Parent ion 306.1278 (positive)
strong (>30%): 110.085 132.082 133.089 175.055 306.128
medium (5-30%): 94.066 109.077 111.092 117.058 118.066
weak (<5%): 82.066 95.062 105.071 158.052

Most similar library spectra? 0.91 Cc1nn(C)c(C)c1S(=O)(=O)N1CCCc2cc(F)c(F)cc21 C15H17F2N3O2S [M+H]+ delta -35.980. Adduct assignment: [M+H]+. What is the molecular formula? C15H19N3O2S. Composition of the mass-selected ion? C15H20N3O2S+. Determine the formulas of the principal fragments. 133.089 C9H11N+; 132.082 C9H10N+; 111.092 C6H11N2+; 110.085 C6H10N2+; 109.077 C6H9N2+. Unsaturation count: 8. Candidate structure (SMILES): Cc1cccc2c1CCN2S(=O)(=O)c1c(C)nn(C)c1C. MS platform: Bruker timsTOF Pro 2. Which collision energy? stepped 20/40/60 eV. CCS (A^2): 168.8.
